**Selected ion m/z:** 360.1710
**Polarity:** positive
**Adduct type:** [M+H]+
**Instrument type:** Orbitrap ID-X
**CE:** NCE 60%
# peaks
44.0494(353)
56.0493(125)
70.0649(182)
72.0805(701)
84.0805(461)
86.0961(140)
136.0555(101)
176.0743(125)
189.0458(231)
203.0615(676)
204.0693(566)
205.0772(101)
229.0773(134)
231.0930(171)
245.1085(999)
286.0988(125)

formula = C19H22FN3O3
smiles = CCN1CCN(c2cc3c(cc2F)c(=O)c(C(=O)O)cn3C2CC2)CC1
name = Enrofloxacin
